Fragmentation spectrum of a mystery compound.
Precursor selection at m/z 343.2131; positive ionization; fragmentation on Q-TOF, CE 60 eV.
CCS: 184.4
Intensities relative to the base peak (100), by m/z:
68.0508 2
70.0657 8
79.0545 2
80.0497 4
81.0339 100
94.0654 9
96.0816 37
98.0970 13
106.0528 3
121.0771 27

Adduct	[M+H]+
Precursor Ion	C19H27N4O2+
Formula	C19H26N4O2
Groups	amide; tertiary amine; aniline nitrogen; pyridine; piperidine; furan
Smiles	CN1CCC(N(Cc2ccco2)C(=O)c2cc(N(C)C)ccn2)CC1
